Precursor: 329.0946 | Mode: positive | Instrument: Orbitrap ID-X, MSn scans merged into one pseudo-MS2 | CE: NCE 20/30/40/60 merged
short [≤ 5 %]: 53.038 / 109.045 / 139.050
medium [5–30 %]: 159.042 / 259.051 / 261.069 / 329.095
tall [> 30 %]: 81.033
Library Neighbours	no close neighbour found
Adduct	[M+H]+
Formula	C17H16N2O3S
Fragments	261.069 C13H13N2O2S+, 81.033 C5H5O+, 53.038 C4H5+
Groups	amide; methoxy; benzene ring; furan; thiazole
Smiles	COc1cccc2sc(N(Cc3ccco3)C(=O)C3CC3)nc12
